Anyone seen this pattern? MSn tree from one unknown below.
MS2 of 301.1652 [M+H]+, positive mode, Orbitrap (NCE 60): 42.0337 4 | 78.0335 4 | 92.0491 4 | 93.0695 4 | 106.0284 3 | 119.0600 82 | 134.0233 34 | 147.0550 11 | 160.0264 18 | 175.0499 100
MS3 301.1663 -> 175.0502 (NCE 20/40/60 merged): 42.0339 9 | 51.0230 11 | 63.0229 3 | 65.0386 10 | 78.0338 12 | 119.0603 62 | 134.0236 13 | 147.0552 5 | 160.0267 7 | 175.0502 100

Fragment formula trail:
C16H21N4O2+ -(C7H14N2)-> C9H7N2O2+
Top-ranked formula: C16H20N4O2. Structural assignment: N1(C(=O)c2occc2-c2cnn(C)c2)CC2CCCC2(N)C1. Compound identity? 2-[3-(1-methyl-1H-pyrazol-4-yl)furan-2-carbonyl]-octahydrocyclopenta[c]pyrrol-3a-amine.
